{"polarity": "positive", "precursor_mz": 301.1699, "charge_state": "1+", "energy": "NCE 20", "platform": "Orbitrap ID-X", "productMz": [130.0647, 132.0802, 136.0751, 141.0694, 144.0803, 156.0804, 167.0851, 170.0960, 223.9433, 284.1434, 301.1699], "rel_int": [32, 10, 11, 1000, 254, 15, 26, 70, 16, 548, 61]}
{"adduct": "[M+H]+", "neutral_mass": "300.1626", "candidate_formulas": "C21H20N2 (-0.1 ppm), C11H18F2N8 (+1.2 ppm), C10H25FN4O3S (-1.7 ppm), C11H26FN2O4P (+4.0 ppm); 11 CHNOPSFCl formulas within 5 ppm", "formula": "C21H20N2", "precursor_ion": "C21H21N2+", "fragments": "284.1434 C21H18N+, 170.0960 C12H12N+, 144.0803 C10H10N+, 141.0694 C11H9+, 130.0647 C9H8N+", "neutral_losses": "H3N (ammonia) to 284.1434", "diagnostic_ions": "130.0647 = indolylmethyl (quinolinium)", "class": "Naphthalenes", "smiles": "C(NCCc1c[nH]c2ccccc12)c1cccc2ccccc12", "name": "2-(1H-indol-3-yl)-N-(naphthalen-1-ylmethyl)ethanamine"}
